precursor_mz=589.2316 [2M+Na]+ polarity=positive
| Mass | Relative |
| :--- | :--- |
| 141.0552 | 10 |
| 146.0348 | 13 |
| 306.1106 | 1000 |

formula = C17H17NO3
smiles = COc1ccccc1OCC(=O)N1CCc2ccccc21
instrument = Bruker timsTOF Pro 2
collision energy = 20/40/60 eV combined
ccs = 231.8
